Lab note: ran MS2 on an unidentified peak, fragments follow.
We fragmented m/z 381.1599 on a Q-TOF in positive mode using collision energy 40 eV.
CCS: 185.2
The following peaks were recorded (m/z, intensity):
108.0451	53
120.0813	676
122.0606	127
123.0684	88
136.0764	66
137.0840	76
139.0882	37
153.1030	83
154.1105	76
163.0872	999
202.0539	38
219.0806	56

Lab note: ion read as [M+H]+, so M = 381.1599 - 1.0073 = 380.1526 Da.
Formula: C17H24N4O4S, +2.1 ppm, RDBE 8 (one of 104 candidates at 10 ppm).
Assign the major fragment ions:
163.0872 C9H11N2O+, loss of C8H14N2O3S
154.1105 C8H14N2O+, loss of C9H11N2O3S
153.1030 C8H13N2O+, loss of C9H12N2O3S
122.0606 C7H8NO+, loss of C10H17N3O3S
120.0813 C8H10N+, loss of C9H15N3O4S
Taken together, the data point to CNC(=O)C1CCS(=O)(=O)C12CN(C(=O)NCc1cnc(C)cc1C)C2 (C17H24N4O4S).
